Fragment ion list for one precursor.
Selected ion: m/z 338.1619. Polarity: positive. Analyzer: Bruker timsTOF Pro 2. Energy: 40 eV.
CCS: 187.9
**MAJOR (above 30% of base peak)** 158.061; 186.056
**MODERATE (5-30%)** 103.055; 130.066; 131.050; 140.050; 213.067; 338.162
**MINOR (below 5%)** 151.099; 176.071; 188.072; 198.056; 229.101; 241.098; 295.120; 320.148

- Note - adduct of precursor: [M+H]+
- Uncharged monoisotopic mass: 337.1539
- Parent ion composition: C18H20N5O2+
- Assign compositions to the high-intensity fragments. 213.067 C12H9N2O2+, 186.056 C11H8NO2+, 158.061 C10H8NO+, 140.050 C10H6N+, 130.066 C9H8N+
- m/z 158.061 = C10H8NO+
- Which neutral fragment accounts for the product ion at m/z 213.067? C6H11N3
- Chemical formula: C18H19N5O2
- Rings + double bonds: 12
- Substructure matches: amide; pyridine; furan
- Deduced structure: CCc1nnc2n1CCN(C(=O)c1ccc(-c3ccco3)nc1C)C2
